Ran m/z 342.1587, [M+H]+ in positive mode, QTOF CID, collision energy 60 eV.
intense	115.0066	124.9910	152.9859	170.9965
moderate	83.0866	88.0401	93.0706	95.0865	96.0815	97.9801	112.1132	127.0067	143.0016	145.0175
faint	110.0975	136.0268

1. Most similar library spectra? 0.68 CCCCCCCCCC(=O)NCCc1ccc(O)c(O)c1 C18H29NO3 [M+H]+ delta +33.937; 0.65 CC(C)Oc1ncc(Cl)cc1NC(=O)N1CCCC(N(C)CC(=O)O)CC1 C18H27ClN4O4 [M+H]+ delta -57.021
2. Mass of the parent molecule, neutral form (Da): 341.1506
3. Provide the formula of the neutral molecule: C16H24ClN3O3
4. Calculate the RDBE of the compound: 6
5. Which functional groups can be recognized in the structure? alcohol, urea, pyridine, aryl chloride
6. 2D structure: CC(C)Oc1ncc(Cl)cc1NC(=O)N1CCCC(C)(O)CC1
